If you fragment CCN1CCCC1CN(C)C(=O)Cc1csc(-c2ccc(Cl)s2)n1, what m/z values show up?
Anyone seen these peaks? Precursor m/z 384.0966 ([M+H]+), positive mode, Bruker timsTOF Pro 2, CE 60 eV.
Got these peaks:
strong (>30%): 84.081 112.113 213.956
medium (5-30%): 70.995 98.097 143.968 178.987 241.950
CCS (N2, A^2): 183.2
